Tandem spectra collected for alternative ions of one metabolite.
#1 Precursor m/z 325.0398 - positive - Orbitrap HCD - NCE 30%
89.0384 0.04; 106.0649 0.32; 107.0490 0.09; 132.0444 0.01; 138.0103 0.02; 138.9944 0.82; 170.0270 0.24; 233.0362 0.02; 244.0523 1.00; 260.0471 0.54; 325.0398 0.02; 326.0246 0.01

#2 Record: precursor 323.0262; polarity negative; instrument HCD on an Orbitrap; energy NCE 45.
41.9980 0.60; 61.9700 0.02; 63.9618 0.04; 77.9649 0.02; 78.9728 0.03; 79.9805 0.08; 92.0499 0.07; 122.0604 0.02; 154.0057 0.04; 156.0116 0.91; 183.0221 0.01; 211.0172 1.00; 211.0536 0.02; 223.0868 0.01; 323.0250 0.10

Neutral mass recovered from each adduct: 324.0325 from 325.0398 as [M+H]+; 324.0335 from 323.0262 as [M-H]-.
Formula	C14H13ClN2O3S
Fragments	from the [M+H]+ precursor, 244.0523 C14H11ClNO+; 170.0270 C7H8NO2S+; 138.9944 C7H4ClO+; 107.0490 C7H7O+; 106.0649 C7H8N+
Smiles	NS(=O)(=O)c1ccc(CNC(=O)c2ccccc2Cl)cc1
